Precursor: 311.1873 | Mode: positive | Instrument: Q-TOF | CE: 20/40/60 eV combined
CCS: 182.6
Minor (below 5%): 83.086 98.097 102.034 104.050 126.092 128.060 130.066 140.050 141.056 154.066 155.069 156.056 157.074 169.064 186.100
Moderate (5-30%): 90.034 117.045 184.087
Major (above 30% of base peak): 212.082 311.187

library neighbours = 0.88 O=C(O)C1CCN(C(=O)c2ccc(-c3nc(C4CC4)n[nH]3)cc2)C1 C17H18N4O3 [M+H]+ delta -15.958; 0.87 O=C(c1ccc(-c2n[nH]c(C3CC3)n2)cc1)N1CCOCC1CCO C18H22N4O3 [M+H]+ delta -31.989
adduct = [M+H]+
formula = C18H22N4O
smiles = O=C(c1ccc(-c2nc(C3CC3)n[nH]2)cc1)N1CCCCCC1
